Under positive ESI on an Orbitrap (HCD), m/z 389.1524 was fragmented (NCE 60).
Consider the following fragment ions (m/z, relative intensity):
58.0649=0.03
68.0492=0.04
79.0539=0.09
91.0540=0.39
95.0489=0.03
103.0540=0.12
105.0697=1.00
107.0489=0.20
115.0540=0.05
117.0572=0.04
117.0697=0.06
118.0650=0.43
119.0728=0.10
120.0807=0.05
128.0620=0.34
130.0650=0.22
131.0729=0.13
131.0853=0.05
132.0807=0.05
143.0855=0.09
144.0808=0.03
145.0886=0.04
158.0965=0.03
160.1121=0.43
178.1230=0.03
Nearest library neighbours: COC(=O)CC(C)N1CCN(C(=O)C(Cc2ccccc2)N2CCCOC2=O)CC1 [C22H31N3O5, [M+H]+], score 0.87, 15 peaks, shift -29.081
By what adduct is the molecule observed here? [M+H]+
Candidate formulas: C12H20N8O7 (-1.0 ppm), C20H24N2O4S (-1.4 ppm), C15H27F3N2O2S2 (-3.8 ppm), C14H29ClN2O6S (+4.2 ppm); 64 CHNOPSFCl formulas within 5 ppm
Formula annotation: C20H24N2O4S
Can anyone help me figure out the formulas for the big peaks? 160.1121 C11H14N+; 118.0650 C8H8N+; 105.0697 C8H9+
Key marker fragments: 91.0540 = benzyl/tropylium
What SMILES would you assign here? C1(C)CN(C(=O)NCc2ccc(S(C)(=O)=O)cc2)CC(c2ccccc2)O1
